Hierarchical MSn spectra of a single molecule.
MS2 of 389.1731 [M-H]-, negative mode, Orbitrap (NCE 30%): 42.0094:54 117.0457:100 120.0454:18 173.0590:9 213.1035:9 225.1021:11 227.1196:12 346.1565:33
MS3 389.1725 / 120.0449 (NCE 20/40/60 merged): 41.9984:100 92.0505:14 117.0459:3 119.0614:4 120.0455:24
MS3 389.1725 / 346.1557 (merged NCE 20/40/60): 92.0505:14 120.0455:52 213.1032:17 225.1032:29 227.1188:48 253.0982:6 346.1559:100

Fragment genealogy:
C21H21N6O2-, minus C14H15N5O gives C7H6NO-
What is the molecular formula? C21H22N6O2
Inferred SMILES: O=C(NCc1nnnn1-c1ccccc1)C1CCCCN1C(=O)c1ccccc1
